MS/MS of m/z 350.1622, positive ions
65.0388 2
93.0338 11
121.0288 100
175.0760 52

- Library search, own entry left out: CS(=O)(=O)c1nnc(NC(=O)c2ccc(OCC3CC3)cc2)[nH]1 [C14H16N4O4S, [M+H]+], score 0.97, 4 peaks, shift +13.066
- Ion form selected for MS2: [M+H]+
- Monoisotopic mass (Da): 349.1539
- Empirical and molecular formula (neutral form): C19H19N5O2
- Which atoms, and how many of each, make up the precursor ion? C19H20N5O2+
- Product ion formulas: 175.0760 C11H11O2+; 121.0288 C7H5O2+; 93.0338 C6H5O+
- Connectivity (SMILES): Cc1ccc(-n2nccc2NC(=O)c2ccc(OCC3CC3)cc2)nn1
- Exam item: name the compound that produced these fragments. 4-(cyclopropylmethoxy)-N-[1-(6-methylpyridazin-3-yl)-1H-pyrazol-5-yl]benzamide
- MS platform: Bruker timsTOF Pro 2
- Which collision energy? 20/40/60 eV combined
- CCS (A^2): 190.6
